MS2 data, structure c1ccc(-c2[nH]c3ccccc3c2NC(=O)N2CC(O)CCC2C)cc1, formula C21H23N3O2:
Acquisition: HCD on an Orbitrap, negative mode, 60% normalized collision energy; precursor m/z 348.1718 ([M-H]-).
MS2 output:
**+++ > 30 %** 102.034; 205.076 [C14H9N2-]; 233.071 [C15H9N2O-]
**++ 5–30 %** 204.068; 206.084 [C14H10N2-]; 207.092 [C14H11N2-]
**+ ≤ 5 %** 84.045 [C4H6NO-]; 94.066 [C6H8N-]; 112.076 [C6H10NO-]; 127.030 [C8H3N2-]; 146.024; 232.063 [C15H8N2O-]
